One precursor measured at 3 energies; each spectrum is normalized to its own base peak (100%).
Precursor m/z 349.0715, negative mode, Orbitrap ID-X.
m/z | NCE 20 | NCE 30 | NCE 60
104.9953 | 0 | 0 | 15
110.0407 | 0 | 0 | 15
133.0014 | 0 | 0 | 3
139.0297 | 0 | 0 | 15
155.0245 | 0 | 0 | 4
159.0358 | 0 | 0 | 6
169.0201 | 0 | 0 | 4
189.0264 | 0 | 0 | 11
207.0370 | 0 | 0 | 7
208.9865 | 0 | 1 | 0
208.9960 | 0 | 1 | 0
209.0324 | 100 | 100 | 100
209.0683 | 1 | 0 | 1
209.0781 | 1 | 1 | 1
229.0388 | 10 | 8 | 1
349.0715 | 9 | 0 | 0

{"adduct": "[M-H]-", "fragments": "229.0388 C10H5F4N2-; 209.0324 C10H4F3N2-; 189.0264 C10H3F2N2-; 139.0297 C9H3N2-", "formula": "C16H10F4N4O", "name": "1-(2-fluorophenyl)-N-(pyridin-4-yl)-5-(trifluoromethyl)-1H-pyrazole-4-carboxamide", "smiles": "O=C(Nc1ccncc1)c1cnn(-c2ccccc2F)c1C(F)(F)F"}
